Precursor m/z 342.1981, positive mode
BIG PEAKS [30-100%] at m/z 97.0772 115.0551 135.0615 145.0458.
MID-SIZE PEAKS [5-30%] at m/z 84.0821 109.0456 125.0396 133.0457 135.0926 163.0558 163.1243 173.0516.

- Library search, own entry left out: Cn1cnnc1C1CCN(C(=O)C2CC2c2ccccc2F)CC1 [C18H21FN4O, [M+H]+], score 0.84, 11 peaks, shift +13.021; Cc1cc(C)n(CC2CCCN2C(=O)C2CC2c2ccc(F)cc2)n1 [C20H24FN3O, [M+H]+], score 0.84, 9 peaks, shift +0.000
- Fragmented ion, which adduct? [M+H]+
- Deduce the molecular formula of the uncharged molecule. C20H24FN3O
- Note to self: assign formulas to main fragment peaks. 145.0458 C10H6F+; 135.0615 C9H8F+; 133.0457 C9H6F+; 97.0772 C5H9N2+; 84.0821 C5H10N+
- Substructure-indicative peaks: 109.0456 = fluorobenzyl, 84.0821 = tetrahydropyridinium (piperidine type)
- Notes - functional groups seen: amide, benzene ring, piperidine, imidazole, aryl fluoride
- Predicted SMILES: CCn1ccnc1C1CCCCN1C(=O)C1CC1c1ccc(F)cc1
- Instrument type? Bruker timsTOF Pro 2
- Which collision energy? 60 eV
- Collision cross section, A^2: 186.3
